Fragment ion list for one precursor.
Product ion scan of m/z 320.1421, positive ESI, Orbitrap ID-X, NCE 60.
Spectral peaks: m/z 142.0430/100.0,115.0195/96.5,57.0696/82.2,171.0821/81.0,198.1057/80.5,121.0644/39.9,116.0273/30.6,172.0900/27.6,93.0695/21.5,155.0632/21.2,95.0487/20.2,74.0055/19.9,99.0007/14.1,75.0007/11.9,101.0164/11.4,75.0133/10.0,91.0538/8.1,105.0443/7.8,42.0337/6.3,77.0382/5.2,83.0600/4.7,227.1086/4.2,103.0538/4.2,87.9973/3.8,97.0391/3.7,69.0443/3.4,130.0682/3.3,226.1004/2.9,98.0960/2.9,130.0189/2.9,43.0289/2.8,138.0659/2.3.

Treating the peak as [M+H]+ leaves a neutral of 320.1421 - 1.0073 = 319.1348 Da.
How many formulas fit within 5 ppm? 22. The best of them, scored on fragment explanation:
C11H22ClN7S +0.7 ppm, 90%
C16H21N3O2S -2.0 ppm, 99%
C9H18FN9OS +2.9 ppm, 99%
C9H21N9S2 -4.1 ppm, 89%
Parsimony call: C16H21N3O2S (-2.0 ppm, RDBE 8) beats C9H18FN9OS, which covers the fragments equally but needs more heteroatom kinds.
Fragment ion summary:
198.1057 C9H16N3S+, loss of C7H6O2
172.0900 C7H14N3S+, loss of C9H8O2
171.0821 C7H13N3S+, loss of C9H9O2
142.0430 C5H8N3S+, loss of C11H14O2
121.0644 C8H9O+, loss of C8H13N3OS
116.0273 C3H6N3S+, loss of C13H16O2
115.0195 C3H5N3S+, loss of C13H17O2
93.0695 C7H9+, loss of C9H13N3O2S
57.0696 C4H9+, loss of C12H13N3O2S; butyl cation
Observed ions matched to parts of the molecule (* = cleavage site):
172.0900 *Nc1nnc(CC(C)(C)C)s1
171.0821 *Nc1nnc(CC(C)(C)C)s1
121.0644 *C(C)Oc1ccccc1
116.0273 *Cc1nnc(N*)s1
Verdict: N-[5-(2,2-dimethylpropyl)-1,3,4-thiadiazol-2-yl]-2-phenoxypropanamide, formula C16H21N3O2S, SMILES CC(Oc1ccccc1)C(=O)Nc1nnc(CC(C)(C)C)s1.
